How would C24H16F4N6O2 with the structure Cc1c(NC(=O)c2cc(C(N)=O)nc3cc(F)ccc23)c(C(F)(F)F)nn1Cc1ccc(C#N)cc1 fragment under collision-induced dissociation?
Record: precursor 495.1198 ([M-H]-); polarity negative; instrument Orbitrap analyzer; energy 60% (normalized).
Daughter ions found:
41.9981 (3, CNO-), 94.0094 (2), 146.0409 (17, C9H5FN-), 189.0466 (17, C10H6FN2O-), 190.0230 (100, C6H3F3N3O-), 207.0574 (4)
